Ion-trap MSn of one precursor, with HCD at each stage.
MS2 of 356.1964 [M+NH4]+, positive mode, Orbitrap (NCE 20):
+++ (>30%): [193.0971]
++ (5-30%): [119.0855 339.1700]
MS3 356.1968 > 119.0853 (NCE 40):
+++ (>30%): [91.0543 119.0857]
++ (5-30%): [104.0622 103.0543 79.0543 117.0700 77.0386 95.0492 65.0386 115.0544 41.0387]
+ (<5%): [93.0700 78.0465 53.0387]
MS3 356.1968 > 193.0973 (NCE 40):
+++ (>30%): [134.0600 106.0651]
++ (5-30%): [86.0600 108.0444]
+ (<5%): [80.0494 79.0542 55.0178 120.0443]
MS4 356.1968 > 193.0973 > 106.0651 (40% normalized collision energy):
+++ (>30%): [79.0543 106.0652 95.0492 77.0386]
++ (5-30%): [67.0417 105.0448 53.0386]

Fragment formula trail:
C20H26N3O3+ -(C11H15N3O3)-> C9H11+
C20H26N3O3+ -(C10H13NO)-> C10H13N2O2+ -(C3H5NO2)-> C7H8N+
Formula: C20H22N2O3
Smiles: CNC(=O)C1CN(C(=O)Cc2cc(C)ccc2C)c2ccccc2O1
